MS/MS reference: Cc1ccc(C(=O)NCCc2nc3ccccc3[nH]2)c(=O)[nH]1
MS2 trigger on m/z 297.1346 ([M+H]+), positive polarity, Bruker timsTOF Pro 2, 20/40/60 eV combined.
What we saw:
strong (>30%): 145.0772 297.1350
medium (5-30%): 92.0505 136.0403
weak (<5%): 108.0453 133.0769 153.0666 162.1036
Ion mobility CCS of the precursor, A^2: 171.4
